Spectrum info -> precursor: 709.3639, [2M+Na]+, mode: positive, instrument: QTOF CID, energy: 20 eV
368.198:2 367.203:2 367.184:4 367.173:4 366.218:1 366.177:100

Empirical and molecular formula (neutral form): C17H24F3N3O
Ion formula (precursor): C34H48F6N6NaO2+
